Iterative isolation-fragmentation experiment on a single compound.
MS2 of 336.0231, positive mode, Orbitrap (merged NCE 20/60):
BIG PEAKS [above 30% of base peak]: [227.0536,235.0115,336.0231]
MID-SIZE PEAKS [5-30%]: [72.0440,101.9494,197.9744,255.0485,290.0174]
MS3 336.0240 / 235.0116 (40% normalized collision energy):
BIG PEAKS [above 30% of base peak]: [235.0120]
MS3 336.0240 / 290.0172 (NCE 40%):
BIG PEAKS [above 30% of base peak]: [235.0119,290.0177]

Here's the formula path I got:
C16H9ClF2NO3+, minus CH2O2 gives C15H7ClF2NO+
Determine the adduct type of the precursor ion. [M+H]+
What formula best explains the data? C16H8ClF2NO3
Class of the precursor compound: Organoheterocyclic compounds > Quinolines and derivatives > Phenylquinolines
Tentative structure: C(=O)(O)c1cn(-c2ccc(F)cc2)c2cc(Cl)c(F)cc2c1=O
